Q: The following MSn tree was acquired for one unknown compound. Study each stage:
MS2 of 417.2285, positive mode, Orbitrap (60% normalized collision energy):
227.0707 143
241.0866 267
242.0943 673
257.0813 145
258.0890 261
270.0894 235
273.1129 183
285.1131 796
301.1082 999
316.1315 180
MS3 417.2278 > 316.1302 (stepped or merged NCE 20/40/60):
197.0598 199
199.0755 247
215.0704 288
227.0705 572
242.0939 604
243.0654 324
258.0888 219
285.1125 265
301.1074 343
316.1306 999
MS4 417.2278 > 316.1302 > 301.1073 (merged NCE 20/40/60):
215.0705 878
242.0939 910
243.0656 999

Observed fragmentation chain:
C24H33O6+ -(C6H13O)-> C18H20O5+ -(CH3)-> C17H17O5+
Q: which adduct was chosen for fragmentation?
[M+H]+
Which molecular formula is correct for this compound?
C24H32O6
Compound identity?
schisandrin A
Suggested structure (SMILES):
COc1cc2c(c(OC)c1OC)-c1c(cc(OC)c(OC)c1OC)CC(C)C(C)C2
